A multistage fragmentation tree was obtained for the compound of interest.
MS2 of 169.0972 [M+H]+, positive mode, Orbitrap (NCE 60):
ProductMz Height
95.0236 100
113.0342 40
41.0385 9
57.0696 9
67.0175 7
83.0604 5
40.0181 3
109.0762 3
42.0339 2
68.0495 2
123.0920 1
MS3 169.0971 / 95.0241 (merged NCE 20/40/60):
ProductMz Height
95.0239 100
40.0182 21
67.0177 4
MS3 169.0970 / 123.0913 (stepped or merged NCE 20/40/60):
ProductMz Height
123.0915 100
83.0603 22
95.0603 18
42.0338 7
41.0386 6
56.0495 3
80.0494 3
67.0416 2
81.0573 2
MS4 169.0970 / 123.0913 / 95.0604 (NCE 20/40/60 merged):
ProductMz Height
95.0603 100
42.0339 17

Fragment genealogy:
C8H13N2O2+, minus C4H10O gives C4H3N2O+
C8H13N2O2+, minus CH2O2 gives C7H11N2+, minus C2H4 gives C5H7N2+
formula: C8H12N2O2
smiles: CCC(C)n1ccc(C(=O)O)n1
